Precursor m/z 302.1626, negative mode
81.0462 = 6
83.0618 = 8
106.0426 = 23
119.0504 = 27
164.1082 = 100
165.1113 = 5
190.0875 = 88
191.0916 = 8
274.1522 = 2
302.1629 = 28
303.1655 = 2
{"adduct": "[M-H]-", "neutral_mass": "303.1695", "formula": "C15H21N5O2", "smiles": "CC(CCc1ccc(O)cc1)NC(=O)c1cn(CCN)nn1", "instrument": "Bruker timsTOF Pro 2", "collision_energy": "stepped 20/40/60 eV", "ccs": "169.2"}
